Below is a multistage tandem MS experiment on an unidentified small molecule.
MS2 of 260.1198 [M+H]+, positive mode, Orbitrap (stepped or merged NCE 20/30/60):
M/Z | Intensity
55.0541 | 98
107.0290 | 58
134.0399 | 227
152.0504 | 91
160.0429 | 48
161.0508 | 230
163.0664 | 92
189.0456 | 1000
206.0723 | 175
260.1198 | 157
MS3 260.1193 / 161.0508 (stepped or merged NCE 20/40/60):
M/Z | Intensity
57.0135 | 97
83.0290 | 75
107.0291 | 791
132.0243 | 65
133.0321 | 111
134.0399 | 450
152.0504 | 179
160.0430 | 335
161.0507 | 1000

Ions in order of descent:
C14H15FN3O+, minus C5H9NO gives C9H6FN2+
1. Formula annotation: C14H14FN3O
2. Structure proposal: O=C(NCC1CC1)c1cc(-c2ccn[nH]2)ccc1F
